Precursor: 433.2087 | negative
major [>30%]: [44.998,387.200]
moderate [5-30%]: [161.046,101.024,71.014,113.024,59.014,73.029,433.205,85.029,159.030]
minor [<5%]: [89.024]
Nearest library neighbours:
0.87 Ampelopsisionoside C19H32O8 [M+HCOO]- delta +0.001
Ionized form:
[M+HCOO]-
Elemental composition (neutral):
C19H32O8
Which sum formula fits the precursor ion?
C20H33O10-
Diagnostic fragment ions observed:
113.024 = hexuronic-acid or hexose ring fragment; 59.014 = acetate or sugar cross-ring ion
Classification:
Terpene glycosides
What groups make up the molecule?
ketone; alcohol; glycoside
Any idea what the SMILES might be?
CC(=O)CCC1=C(C)C(OC2OC(CO)C(O)C(O)C2O)C(O)CC1(C)C
Instrument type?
Orbitrap ID-X
CE:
stepped or merged NCE 20/30/60
